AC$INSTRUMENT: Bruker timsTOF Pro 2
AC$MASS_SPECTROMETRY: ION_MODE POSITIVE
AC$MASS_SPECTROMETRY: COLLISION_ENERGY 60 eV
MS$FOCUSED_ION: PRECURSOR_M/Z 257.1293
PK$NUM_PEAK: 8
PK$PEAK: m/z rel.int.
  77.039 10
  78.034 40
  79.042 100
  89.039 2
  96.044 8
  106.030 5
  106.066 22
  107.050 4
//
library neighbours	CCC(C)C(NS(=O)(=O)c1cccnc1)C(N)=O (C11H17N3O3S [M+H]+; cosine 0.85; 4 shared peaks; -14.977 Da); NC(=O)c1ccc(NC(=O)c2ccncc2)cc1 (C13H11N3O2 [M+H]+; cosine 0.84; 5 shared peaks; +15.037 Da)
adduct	[M+H]+
formula	C15H16N2O2
diagnostic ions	77.039 = phenyl
smiles	CCOCc1ccc(NC(=O)c2ccncc2)cc1
